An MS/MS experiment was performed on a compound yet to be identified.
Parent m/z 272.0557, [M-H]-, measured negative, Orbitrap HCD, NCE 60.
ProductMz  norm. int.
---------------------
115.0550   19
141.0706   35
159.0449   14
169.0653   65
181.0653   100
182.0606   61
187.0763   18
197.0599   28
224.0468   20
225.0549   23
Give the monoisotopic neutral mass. 273.0637
Key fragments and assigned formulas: 197.0599 C13H9O2-, 181.0653 C13H9O-, 169.0653 C12H9O-
What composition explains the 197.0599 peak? C13H9O2-
If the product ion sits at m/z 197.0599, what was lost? CHNO3
Proposed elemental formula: C14H11NO5
Classification: Benzene and substituted derivatives / Benzophenones
Annotation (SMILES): Cc1ccc(C(=O)c2cc(O)c(O)c([N+](=O)[O-])c2)cc1
Q: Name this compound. Tolcapone
